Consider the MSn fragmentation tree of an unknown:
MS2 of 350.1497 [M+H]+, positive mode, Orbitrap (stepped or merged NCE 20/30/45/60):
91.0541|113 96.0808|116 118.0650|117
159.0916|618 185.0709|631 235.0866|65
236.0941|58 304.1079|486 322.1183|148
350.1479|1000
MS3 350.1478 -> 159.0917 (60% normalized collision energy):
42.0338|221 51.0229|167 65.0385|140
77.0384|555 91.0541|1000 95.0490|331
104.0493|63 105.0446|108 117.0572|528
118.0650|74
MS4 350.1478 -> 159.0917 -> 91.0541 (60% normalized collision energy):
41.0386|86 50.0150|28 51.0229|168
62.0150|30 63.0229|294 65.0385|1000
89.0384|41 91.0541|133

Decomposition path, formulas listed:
C20H20N3O3+ -(C10H9NO3)-> C10H11N2+ -(C3H4N2)-> C7H7+
FORMULA: C20H19N3O3
SMILES: c1ccccc1-n1nc(C)cc1C(=O)Nc1cccc(C(=O)OCC)c1
NAME: ETHYL 3-(3-METHYL-1-PHENYL-1H-PYRAZOLE-5-AMIDO)BENZOATE
